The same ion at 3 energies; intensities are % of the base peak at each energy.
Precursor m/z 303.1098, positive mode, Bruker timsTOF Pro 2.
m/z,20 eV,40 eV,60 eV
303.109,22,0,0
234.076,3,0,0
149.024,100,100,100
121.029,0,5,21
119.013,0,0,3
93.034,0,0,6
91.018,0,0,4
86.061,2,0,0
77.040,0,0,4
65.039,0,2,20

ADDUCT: [M+H]+
FORMULA: C14H14N4O4
SMILES: C1COCC(c2nc[nH]n2)N1C(=O)c1cccc2c1OCO2
